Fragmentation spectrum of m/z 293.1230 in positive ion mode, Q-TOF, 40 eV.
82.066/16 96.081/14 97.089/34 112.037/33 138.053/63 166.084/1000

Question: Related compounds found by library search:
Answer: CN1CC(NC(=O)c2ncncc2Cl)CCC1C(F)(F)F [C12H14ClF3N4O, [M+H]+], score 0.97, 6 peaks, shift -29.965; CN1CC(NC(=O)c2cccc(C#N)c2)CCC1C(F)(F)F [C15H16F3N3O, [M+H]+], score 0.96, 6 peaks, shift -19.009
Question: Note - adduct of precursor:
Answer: [M+H]+
Question: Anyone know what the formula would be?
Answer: C11H15F3N4O2
Question: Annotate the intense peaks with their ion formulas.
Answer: 166.084 C7H11F3N+; 138.053 C5H7F3N+; 112.037 C3H5F3N+; 97.089 C6H11N+
Question: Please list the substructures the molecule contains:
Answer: amide, tertiary amine, piperidine, trifluoromethyl
Question: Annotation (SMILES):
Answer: Cc1nc(C(=O)NC2CCC(C(F)(F)F)N(C)C2)no1
